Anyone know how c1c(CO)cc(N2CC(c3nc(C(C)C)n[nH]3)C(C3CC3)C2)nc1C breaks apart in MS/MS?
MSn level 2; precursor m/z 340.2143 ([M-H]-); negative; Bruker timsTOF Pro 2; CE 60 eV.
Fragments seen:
big peaks (over 30%): [174.1038 [C10H12N3-]]
mid-size peaks (5 to 30%): [294.1732 [C17H20N5-]	324.1833 [C18H22N5O-]	190.1350 [C11H16N3-]	123.0798	136.0876 [C7H10N3-]	158.0720 [C9H8N3-]]
small peaks (up to 5%): [172.0877 [C10H10N3-]	188.1194 [C11H14N3-]	108.0565 [C5H6N3-]	107.0619 [C6H7N2-]	176.1195 [C10H14N3-]	226.1100 [C12H12N5-]	120.0561 [C6H6N3-]	203.1281	219.1613 [C12H19N4-]	149.0965	124.0871 [C6H10N3-]	121.0642]
